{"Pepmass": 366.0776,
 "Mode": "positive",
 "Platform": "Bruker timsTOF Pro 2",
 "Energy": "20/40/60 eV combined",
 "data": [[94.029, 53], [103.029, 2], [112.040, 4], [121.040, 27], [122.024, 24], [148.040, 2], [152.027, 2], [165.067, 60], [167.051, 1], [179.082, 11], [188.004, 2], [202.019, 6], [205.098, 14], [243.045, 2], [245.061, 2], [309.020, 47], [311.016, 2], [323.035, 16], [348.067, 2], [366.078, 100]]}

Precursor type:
[M+H]+
Give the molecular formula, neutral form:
C17H17Cl2N3O2
Detected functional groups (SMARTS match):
amide, aniline nitrogen, benzene ring, pyridine, piperazine, aryl chloride
Inferred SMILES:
CC1CN(c2cc(Cl)ccc2Cl)CCN1C(=O)c1cccc(=O)[nH]1
